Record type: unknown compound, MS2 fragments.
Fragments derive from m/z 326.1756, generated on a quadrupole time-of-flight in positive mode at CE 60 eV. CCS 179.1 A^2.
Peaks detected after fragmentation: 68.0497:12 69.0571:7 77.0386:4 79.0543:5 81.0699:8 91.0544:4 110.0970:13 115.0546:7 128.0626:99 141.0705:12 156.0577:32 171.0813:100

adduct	[M+H]+
formula	C20H23NO3
smiles	COc1ccc2cccc(CC(=O)N3CCC(O)(C4CC4)C3)c2c1
